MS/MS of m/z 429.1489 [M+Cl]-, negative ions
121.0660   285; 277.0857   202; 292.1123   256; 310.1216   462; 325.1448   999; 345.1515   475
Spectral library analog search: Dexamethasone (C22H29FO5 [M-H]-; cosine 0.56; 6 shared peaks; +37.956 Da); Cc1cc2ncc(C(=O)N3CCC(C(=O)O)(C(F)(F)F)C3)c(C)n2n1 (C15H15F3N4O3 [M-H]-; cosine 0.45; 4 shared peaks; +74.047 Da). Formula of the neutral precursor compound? C21H27FO6. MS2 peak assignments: 345.1515 C20H22FO4-, 325.1448 C20H21O4-, 310.1216 C16H19FO5-, 292.1123 C16H17FO4-, 121.0660 C8H9O-. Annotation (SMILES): CC12C=CC(=O)C=C1CCC1C3CC(O)C(O)(C(=O)CO)C3(C)CC(O)C12F. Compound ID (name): triamcinolone. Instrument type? Orbitrap ID-X. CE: NCE 60%.
